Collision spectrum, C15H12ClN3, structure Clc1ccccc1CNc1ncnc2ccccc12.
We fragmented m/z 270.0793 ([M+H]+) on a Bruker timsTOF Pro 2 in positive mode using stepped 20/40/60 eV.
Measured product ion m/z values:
89.0394:110[C7H5+] 99.0003:72 125.0162:863[C7H6Cl+] 270.0807:999[C15H13ClN3+]
